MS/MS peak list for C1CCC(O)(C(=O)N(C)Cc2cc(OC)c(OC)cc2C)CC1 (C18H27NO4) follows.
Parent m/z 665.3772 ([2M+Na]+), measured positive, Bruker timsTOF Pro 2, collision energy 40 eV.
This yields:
small: 246.1107
medium: 218.1166
large: 344.1838
